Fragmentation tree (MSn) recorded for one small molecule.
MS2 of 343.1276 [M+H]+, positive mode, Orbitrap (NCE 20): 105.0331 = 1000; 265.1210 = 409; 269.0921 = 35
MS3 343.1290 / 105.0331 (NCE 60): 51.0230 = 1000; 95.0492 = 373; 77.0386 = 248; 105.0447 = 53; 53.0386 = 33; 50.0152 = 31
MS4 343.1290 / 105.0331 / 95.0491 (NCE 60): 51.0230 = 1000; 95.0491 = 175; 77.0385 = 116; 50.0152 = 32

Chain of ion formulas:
C18H19N2O5+, minus C11H14N2O4 gives C7H5O+
1. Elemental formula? C18H18N2O5
2. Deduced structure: [O-][N+](=O)c1ccc(CC(NC(=O)c2ccccc2)C(=O)OCC)cc1
